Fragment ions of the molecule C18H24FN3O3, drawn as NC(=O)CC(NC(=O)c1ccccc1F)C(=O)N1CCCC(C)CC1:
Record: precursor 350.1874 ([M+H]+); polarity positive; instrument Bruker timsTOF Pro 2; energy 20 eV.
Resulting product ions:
      M/Z Intensity       Ion
-----------------------------
  333.162       100 C18H22FN2O3+
  114.128        35   C7H16N+
  237.068        32 C11H10FN2O3+
  194.118        32 C11H16NO2+
  209.073        27 C10H10FN2O2+
  140.108        14  C8H14NO+
  123.025        10   C7H4FO+
  305.167         5 C17H22FN2O2+
